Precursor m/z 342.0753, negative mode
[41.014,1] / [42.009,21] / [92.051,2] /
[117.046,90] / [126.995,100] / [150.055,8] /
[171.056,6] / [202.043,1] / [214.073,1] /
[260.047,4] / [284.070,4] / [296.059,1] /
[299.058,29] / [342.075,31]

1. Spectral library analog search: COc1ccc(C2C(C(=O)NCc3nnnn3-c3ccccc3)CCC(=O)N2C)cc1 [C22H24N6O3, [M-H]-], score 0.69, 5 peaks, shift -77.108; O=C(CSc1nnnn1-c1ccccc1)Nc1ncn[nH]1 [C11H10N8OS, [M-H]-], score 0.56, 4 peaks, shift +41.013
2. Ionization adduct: [M-H]-
3. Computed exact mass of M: 343.0836
4. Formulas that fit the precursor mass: C15H18ClNO6 (+0.9 ppm), C11H19FNO8P (-1.9 ppm), C16H14ClN5O2 (-3.0 ppm); 47 CHNOPSFCl formulas within 5 ppm
5. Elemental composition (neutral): C16H14ClN5O2
6. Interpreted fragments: 126.995 C6H4ClO-
7. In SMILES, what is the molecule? O=C(COc1ccc(Cl)cc1)NCc1nnnn1-c1ccccc1
8. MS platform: Orbitrap ID-X
9. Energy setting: NCE 15/20/60 merged
